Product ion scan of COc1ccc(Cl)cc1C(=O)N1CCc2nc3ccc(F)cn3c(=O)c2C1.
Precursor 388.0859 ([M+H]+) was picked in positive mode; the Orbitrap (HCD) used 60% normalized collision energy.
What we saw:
55.0176=5 = C3H3O+|95.0487=3|113.0148=4|114.0346=6|125.9864=5|129.0097=3|137.0506=7 = C7H6FN2+|139.0055=7|149.0506=39 = C8H6FN2+|155.0599=4 = C10H7N2+|163.0663=6 = C9H8FN2+|169.0048=100 = C8H6ClO2+|174.0587=3 = C10H7FN2+|175.0664=40 = C10H8FN2+|191.0612=28 = C10H8FN2O+|203.0613=14 = C11H8FN2O+
